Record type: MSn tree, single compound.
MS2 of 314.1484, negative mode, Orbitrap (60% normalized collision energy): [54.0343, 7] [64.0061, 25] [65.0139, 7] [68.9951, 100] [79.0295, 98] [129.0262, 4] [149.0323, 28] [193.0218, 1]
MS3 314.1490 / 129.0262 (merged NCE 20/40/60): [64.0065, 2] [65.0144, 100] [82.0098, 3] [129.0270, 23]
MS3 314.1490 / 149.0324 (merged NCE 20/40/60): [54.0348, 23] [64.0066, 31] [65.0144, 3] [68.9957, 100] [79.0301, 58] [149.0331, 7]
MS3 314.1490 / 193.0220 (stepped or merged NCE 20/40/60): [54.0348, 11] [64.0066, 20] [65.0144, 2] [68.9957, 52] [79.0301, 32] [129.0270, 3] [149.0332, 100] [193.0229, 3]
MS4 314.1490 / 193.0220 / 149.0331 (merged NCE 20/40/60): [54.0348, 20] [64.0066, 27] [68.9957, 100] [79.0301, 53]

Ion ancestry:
C15H19F3N3O-, minus C10H16FNO gives C5H3F2N2-
C15H19F3N3O-, minus C10H15NO gives C5H4F3N2-
What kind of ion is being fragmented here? [M-H]-. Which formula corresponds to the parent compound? C15H20F3N3O. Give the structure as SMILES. CC(NC(=O)c1cc(C(F)(F)F)nn1C)C1CC2CCC1C2. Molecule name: N-(1-bicyclo[2.2.1]hept-2-ylethyl)-1-methyl-3-(trifluoromethyl)-1H-pyrazole-5-carboxamide.
